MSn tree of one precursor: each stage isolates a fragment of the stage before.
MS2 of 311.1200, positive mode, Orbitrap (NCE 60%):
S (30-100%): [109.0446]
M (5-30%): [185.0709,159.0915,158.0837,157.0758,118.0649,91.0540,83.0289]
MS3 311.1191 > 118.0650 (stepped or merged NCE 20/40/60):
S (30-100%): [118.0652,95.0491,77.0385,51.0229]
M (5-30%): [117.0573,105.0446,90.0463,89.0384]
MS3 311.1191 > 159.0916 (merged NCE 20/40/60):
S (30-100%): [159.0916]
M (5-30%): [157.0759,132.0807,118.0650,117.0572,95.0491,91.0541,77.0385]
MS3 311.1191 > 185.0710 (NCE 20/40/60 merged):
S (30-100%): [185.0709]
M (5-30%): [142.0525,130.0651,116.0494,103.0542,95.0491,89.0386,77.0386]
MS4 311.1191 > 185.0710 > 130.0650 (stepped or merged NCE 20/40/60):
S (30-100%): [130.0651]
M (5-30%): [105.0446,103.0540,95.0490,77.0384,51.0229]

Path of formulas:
C18H16FN2O2+ -(C8H5FO2)-> C10H11N2+
C18H16FN2O2+ -(C7H7FO)-> C11H9N2O+ -(C2HNO)-> C9H8N+
adduct	[M+H]+
formula	C18H15FN2O2
smiles	Cc1c(F)cccc1OC(=O)c1cnn(-c2ccccc2)c1C
